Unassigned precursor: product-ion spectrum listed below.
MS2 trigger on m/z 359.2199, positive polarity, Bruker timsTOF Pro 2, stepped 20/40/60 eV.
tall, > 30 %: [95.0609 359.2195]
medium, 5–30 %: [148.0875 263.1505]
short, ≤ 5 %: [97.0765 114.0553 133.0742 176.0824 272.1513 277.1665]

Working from [M+H]+: M = 359.2199 - 1.0073 = 358.2126 Da.
Accurate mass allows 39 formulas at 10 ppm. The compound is C18H26N6O2 (+2.5 ppm, 9 rings plus double bonds).
Identify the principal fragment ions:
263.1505 C13H19N4O2+, loss of C5H8N2
148.0875 C8H10N3+, loss of C10H17N3O2
95.0609 C5H7N2+, loss of C13H20N4O2
Cleaved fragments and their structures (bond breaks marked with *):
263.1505 *N1CC(C(=O)N2CCOCC2)C(c2cnn(C)c2)C1
148.0875 *C1CN(*)CC1c1cnn(C)c1
95.0609 *Cc1ccnn1C
Final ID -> c1nn(C)cc1C1CN(Cc2ccnn2C)CC1C(=O)N1CCOCC1 | C18H26N6O2
